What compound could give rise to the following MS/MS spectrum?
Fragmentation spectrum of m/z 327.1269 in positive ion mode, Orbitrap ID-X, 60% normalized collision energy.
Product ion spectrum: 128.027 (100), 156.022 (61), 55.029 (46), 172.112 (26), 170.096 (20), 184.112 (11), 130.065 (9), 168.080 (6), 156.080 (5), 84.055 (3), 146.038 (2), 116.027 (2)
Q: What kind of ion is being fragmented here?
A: [M+H]+
Q: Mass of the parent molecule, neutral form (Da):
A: 326.1201
Q: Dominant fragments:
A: 184.112 C13H14N+; 172.112 C12H14N+; 170.096 C12H12N+; 156.022 C5H6N3OS+; 128.027 C4H6N3S+
Q: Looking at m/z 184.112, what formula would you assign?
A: C13H14N+
Q: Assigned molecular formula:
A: C17H18N4OS
Q: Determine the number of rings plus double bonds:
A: 11
Q: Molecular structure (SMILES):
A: Cn1cnnc1SCC(=O)n1c2c(c3ccccc31)CCCC2
